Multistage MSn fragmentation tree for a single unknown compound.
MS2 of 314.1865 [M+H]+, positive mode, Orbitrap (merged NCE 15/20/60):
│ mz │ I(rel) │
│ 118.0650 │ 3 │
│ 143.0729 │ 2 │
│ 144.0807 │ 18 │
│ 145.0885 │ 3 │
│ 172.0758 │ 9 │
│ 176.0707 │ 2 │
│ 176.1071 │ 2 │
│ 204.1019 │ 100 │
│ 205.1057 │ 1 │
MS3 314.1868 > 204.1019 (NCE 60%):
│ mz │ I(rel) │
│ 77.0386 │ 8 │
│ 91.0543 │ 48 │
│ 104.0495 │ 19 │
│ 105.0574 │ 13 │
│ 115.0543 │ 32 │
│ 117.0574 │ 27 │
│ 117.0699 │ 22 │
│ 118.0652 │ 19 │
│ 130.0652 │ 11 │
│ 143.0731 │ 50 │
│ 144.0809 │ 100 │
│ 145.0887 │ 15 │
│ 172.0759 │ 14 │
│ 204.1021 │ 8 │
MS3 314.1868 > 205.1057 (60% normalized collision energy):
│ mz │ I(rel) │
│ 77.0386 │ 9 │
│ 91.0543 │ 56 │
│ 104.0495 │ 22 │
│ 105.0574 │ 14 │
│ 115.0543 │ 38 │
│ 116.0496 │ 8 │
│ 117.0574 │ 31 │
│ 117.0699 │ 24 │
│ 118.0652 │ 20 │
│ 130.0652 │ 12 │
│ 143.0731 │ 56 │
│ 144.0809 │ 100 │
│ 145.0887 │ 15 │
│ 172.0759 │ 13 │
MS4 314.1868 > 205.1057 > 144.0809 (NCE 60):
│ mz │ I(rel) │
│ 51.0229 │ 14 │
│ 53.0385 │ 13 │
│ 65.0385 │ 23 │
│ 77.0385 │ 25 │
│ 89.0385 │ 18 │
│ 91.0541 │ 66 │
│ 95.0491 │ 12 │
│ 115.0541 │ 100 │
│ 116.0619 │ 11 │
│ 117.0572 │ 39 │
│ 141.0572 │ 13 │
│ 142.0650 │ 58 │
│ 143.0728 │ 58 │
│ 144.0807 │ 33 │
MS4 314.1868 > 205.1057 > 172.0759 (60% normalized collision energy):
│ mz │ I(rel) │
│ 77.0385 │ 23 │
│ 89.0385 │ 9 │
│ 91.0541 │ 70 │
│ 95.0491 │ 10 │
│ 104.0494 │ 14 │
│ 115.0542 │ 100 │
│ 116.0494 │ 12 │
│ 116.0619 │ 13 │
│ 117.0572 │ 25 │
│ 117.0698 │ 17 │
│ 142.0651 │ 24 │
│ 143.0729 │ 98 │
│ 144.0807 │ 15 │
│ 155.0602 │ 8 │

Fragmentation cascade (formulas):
C18H24N3O2+ -(C6H10N2)-> C12H14NO2+
Deduce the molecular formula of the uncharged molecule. C18H23N3O2. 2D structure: COC1CCN(c2ccc(C(=O)NCCn3cccc3)cc2)C1.
